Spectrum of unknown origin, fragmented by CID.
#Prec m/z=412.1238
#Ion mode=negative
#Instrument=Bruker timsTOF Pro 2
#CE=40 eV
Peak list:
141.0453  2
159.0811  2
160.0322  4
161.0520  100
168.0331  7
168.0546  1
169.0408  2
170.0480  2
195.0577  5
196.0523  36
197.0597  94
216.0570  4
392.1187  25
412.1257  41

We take [M-H]-, so the intact neutral weighs 412.1238 + 1.0073 = 413.1311 Da.
Taking C22H21ClFN3O2 from the 171 candidates at 10 ppm (+1.1 ppm error, RDBE 13).
Identify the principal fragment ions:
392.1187 C22H19ClN3O2-, loss of hydrogen fluoride (FH)
197.0597 C13H9O2-, loss of C9H11ClFN3
161.0520 C9H6FN2-, loss of C13H14ClNO2
Substructures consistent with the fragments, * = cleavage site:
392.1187 *c1ccccc1-c1n[nH]cc1C(=O)NCC1(c2ccc(Cl)cc2)CCOCC1
161.0520 *c1c[nH]nc1-c1ccccc1F
With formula C22H21ClFN3O2, the structure that explains the spectrum is O=C(NCC1(c2ccc(Cl)cc2)CCOCC1)c1c[nH]nc1-c1ccccc1F.
